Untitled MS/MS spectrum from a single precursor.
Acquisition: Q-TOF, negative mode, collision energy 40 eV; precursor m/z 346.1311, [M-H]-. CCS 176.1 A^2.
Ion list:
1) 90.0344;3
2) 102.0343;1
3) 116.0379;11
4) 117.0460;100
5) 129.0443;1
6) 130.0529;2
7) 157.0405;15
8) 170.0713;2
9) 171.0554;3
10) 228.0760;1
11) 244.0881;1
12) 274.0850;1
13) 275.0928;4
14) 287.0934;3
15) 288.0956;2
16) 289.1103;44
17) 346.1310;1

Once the [M-H]- adduct is accounted for, M = 346.1311 + 1.0073 = 347.1384 Da.
Formula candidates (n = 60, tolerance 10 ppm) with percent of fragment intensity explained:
C19H17N5O2 +0.4 ppm, 99%
C14H20F3N5S -2.2 ppm, 98%
C14H17F4N5O +4.2 ppm, 98%
C18H22ClN3O2 -4.8 ppm, 99%
Fragment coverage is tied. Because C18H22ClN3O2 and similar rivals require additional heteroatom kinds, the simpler C19H17N5O2 is chosen (+0.4 ppm; RDBE 14).
Fragment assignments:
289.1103 C17H13N4O-, loss of C2H3NO
275.0928 C16H11N4O-, loss of C3H5NO
157.0405 C9H5N2O-, loss of C10H11N3O
117.0460 C7H5N2-, loss of C12H11N3O2
116.0379 C7H4N2-, loss of C12H12N3O2
Assign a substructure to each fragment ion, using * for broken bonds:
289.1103 *Cn1ccc2ccc(NC(=O)c3cccc4[nH]ncc34)cc21
275.0928 *n1ccc2ccc(NC(=O)c3cccc4[nH]ncc34)cc21
157.0405 *C(=O)Nc1ccc2ccn(*)c2c1
117.0460 *c1cccc2[nH]ncc12
Conclusion: N-{1-[(methylcarbamoyl)methyl]-1H-indol-6-yl}-1H-indazole-4-carboxamide, C19H17N5O2, N(C(=O)c1cccc2[nH]ncc12)c1ccc2ccn(CC(=O)NC)c2c1.
